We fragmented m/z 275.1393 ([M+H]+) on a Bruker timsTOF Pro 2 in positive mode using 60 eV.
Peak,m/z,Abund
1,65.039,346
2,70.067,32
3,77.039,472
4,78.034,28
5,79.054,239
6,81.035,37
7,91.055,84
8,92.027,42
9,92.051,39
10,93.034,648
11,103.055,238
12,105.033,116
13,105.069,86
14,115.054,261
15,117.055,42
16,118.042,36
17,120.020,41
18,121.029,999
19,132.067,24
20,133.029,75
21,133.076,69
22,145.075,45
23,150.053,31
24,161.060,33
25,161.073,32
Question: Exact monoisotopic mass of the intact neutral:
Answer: 274.1317
Question: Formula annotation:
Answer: C15H18N2O3
Question: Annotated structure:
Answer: C=CCOc1ccccc1C(=O)NCC1CCC(=O)N1
